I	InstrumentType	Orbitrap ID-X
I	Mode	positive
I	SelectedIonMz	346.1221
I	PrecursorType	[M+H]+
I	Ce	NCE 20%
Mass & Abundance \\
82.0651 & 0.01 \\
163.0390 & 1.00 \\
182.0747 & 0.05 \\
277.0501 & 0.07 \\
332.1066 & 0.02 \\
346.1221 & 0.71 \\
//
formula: C17H19N3O3S
groups: ester; amide; methoxy; benzene ring; piperidine
smiles: COC(=O)c1ccc(C(=O)N2CCC(c3nnc(C)s3)CC2)cc1
